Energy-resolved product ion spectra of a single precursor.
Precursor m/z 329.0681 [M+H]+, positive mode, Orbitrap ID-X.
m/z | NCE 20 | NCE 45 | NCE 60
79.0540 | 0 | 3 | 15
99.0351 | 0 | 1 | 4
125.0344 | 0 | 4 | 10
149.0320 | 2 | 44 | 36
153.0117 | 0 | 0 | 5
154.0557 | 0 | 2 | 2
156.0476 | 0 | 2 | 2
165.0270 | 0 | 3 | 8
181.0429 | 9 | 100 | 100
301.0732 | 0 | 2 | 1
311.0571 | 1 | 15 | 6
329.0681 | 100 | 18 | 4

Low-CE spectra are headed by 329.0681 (C13H12F3N4OS+); high-CE spectra are headed by 181.0429 (C8H9N2OS+).
Formula: C13H11F3N4OS
Smiles: O=C(Nc1nc2c(s1)CCCC2)c1nccc(C(F)(F)F)n1
